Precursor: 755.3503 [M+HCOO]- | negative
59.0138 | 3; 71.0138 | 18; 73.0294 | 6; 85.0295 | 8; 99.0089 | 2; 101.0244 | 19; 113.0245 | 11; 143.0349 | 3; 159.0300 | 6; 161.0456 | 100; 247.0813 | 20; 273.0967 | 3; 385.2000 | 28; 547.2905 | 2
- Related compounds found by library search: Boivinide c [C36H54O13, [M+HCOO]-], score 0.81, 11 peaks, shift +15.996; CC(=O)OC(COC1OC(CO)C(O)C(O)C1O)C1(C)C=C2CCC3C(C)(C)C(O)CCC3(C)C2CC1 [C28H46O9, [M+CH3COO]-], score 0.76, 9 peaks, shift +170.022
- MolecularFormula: C36H54O14
- Precursor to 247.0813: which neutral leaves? C27H40O9
- Class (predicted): Steroids and steroid derivatives / Steroid lactones
- NP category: Terpenoids; Steroids; Cardenolides
- Resolved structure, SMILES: C1CC2C(CCC3(C)C(C4=CC(=O)OC4)CCC23O)C2(C=O)CCC(OC3CC(OC)C(OC4OC(CO)C(O)C(O)C4O)C(C)O3)CC12O
- Record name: Strophanthin K
- MS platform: Orbitrap ID-X
- Which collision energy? 30% (normalized)
